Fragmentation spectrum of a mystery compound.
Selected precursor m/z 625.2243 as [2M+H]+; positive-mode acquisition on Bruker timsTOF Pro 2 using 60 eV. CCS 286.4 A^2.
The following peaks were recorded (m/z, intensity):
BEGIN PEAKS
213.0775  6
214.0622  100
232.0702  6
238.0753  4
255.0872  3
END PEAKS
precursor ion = C26H25N16O4+
fragments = 214.0622 C11H8N3O2+; 213.0775 C11H9N4O+
formula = C13H12N8O2
rdbe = 12
groups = amide, benzene ring, pyrazole
smiles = NC(=O)c1cc(C(=O)NCc2nnn[nH]2)nn1-c1ccccc1
name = 1-phenyl-N3-[(1H-1,2,3,4-tetrazol-5-yl)methyl]-1H-pyrazole-3,5-dicarboxamide
